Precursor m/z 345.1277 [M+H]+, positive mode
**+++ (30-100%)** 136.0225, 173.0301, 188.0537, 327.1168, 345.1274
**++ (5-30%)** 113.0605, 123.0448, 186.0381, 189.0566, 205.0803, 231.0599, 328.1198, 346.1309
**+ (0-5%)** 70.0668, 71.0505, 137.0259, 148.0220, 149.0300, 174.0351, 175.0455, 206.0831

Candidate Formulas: C23H17FO2 (-2.4 ppm), C18H20N2O3S (+2.8 ppm), C11H14F6N6 (+5.8 ppm); 82 CHNOPSFCl formulas within 10 ppm
Formula: C18H20N2O3S
Smiles: O=C(O)CC1(CC(=O)N2CCCC2c2nc3ccccc3s2)CC1
Name: 2-(1-{2-[2-(1,3-benzothiazol-2-yl)pyrrolidin-1-yl]-2-oxoethyl}cyclopropyl)acetic acid
Instrument: Bruker timsTOF Pro 2
Collision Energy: stepped 20/40/60 eV
Ccs: 175.5
